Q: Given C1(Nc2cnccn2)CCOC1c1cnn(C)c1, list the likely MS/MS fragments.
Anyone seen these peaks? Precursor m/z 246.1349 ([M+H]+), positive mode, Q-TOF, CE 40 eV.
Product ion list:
tall	95.0608 [C5H7N2+]
medium	79.0290 [C4H3N2+],80.0495 [C5H6N+],92.0500 [C6H6N+],94.0653,118.0532 [C7H6N2+],119.0604 [C7H7N2+],121.0764 [C7H9N2+],123.0553 [C6H7N2O+],123.0921 [C7H11N2+],133.0759 [C8H9N2+],146.0712 [C8H8N3+]
Collision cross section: 155.3
